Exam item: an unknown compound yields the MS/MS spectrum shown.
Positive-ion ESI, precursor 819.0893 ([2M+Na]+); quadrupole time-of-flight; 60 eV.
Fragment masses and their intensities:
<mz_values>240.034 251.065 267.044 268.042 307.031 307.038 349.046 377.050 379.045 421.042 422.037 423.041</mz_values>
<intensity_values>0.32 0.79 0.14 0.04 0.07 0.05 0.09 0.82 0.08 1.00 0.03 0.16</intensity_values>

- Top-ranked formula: C18H14N4O3S2
- Candidate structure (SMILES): CC(=O)N(c1ccccc1)c1nc(Cn2nc(-c3cccs3)oc2=O)cs1
